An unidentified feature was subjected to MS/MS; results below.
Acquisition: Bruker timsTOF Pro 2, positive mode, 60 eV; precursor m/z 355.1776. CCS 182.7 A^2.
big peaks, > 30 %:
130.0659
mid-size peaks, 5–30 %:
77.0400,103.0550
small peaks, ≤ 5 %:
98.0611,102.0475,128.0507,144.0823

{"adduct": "[M+H]+", "formula": "C19H22N4O3", "smiles": "CC(C)c1nnc(C2COCCN2C(=O)Cn2ccc3ccccc32)o1", "name": "2-(1H-indol-1-yl)-1-{3-[5-(propan-2-yl)-1,3,4-oxadiazol-2-yl]morpholin-4-yl}ethan-1-one"}
